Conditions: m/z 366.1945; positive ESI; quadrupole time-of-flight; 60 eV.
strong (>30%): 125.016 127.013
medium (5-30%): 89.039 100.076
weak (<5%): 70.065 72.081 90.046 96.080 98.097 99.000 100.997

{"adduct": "[M+H]+", "formula": "C19H28ClN3O2", "precursor_ion": "C19H29ClN3O2+", "diagnostic_ions": "125.016 = chlorobenzyl; 100.076 = methylene-morpholinium", "smiles": "c1ccc(Cl)c(CN2CCC(CNC(=O)C3CN(C)CCO3)CC2)c1"}
